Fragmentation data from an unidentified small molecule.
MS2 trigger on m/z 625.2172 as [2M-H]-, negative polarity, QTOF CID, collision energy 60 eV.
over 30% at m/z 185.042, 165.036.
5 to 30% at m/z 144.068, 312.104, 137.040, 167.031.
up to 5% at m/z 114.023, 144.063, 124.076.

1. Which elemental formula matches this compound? C15H17F2NO4
2. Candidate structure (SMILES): O=C(O)CC1CN(C(=O)CCc2cc(F)ccc2F)CCO1
